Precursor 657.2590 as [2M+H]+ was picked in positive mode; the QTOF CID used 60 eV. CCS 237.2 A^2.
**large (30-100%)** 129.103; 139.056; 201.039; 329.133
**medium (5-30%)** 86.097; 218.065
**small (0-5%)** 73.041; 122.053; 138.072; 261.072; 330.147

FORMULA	C15H21FN2O3S
NAME	3-(cyclobutylmethyl)-1-[1-(3-fluoro-4-methanesulfonylphenyl)ethyl]urea
SMILES	CC(NC(=O)NCC1CCC1)c1ccc(S(C)(=O)=O)c(F)c1
